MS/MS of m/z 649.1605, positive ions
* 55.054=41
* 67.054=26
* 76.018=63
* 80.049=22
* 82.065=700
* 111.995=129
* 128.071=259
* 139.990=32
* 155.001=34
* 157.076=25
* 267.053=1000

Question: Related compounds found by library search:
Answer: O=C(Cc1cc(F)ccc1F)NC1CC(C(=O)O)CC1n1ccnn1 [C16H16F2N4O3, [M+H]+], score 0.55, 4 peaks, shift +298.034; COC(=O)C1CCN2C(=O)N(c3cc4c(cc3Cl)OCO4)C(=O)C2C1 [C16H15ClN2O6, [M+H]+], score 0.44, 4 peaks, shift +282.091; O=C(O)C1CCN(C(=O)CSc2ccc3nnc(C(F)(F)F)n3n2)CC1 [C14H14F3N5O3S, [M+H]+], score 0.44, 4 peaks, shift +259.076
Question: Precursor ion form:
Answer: [M+H]+
Question: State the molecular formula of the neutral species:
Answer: C29H34Cl2N6O3S2
Question: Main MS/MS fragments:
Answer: 267.053 C12H12ClN2O3+; 128.071 C6H10NO2+; 82.065 C5H8N+
Question: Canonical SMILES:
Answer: OC(=O)C1CCN(c2ncc(C(=O)Nc3nc(-c4cc(Cl)cs4)c(N4CCN(C5CCCCC5)CC4)s3)cc2Cl)CC1
Question: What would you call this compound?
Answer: Avatrombopag
Question: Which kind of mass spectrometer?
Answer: Orbitrap ID-X, MSn scans merged into one pseudo-MS2
Question: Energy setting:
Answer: merged NCE 20/40/45/60
